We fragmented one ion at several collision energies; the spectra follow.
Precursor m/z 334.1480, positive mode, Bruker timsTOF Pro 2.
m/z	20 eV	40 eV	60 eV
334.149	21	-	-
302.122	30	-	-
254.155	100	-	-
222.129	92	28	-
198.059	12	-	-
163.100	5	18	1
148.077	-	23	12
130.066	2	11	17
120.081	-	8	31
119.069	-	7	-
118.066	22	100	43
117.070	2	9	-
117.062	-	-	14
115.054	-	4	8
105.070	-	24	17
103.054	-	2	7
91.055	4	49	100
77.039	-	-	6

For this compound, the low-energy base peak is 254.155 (C17H20NO+) and the high-energy base peak is 91.055 (C7H7+).
Adduct: [M+H]+
Formula: C18H23NO3S
Smiles: COC(CNc1ccccc1CS(C)(=O)=O)Cc1ccccc1
